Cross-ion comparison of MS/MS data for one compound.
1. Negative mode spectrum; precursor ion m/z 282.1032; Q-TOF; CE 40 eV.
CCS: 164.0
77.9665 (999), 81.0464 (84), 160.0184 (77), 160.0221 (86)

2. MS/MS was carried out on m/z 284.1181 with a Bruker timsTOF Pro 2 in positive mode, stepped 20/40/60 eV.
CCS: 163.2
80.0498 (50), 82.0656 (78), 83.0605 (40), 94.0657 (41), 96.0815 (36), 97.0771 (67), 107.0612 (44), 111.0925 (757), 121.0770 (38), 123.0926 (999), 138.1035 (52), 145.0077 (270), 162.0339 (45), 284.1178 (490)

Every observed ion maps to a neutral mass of 283.1105 from 282.1032 as [M-H]-, 283.1108 from 284.1181 as [M+H]+.
Q: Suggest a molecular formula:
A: C11H17N5O2S
Q: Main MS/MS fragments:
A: from the [M-H]- precursor, 160.0184 C4H6N3O2S-; 81.0464 C4H5N2-; 77.9665 NO2S-
Q: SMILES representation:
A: Cc1nn(C)c(C)c1CNS(=O)(=O)c1cnn(C)c1
